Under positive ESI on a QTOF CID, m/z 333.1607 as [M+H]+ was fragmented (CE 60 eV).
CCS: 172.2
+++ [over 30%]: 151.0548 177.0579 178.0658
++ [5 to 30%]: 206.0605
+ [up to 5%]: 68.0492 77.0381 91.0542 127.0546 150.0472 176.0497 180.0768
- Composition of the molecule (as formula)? C21H20N2O2
- What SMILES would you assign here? C1CC2CC(O)CC1N2C(=O)c1ccccc1-c1ccccc1C#N
